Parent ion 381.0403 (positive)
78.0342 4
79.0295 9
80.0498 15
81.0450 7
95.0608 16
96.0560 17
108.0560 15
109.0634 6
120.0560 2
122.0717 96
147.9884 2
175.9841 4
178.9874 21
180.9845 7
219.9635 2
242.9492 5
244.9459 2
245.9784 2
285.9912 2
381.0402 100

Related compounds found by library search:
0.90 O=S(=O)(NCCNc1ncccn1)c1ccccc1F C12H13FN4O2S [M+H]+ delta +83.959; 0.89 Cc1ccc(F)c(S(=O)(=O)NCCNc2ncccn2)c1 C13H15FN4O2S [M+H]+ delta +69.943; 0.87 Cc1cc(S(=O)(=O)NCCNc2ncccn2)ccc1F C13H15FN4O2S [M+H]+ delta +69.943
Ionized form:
[M+H]+
Neutral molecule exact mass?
380.0322
Candidate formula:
C13H12ClF3N4O2S
Peak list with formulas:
242.9492 C7H3ClF3O2S+, 178.9874 C7H3ClF3+, 122.0717 C6H8N3+, 108.0560 C5H6N3+, 96.0560 C4H6N3+, 81.0450 C4H5N2+, 79.0295 C4H3N2+
Structural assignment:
O=S(=O)(NCCNc1ncccn1)c1ccc(Cl)cc1C(F)(F)F
Instrument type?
Bruker timsTOF Pro 2
Which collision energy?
stepped 20/40/60 eV
Collision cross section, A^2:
174.2
